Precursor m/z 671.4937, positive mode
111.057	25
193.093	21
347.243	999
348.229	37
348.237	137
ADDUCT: [2M+Na]+
FORMULA: C17H32N4O2
PRECURSOR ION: C34H64N8NaO4+
NAME: 1-cyclohexyl-3-(2-{2-[(dimethylamino)methyl]piperidin-1-yl}-2-oxoethyl)urea
SMILES: C(NC(=O)NC1CCCCC1)C(=O)N1CCCCC1CN(C)C
INSTRUMENT: Bruker timsTOF Pro 2
COLLISION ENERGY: 40 eV
CCS: 268.9
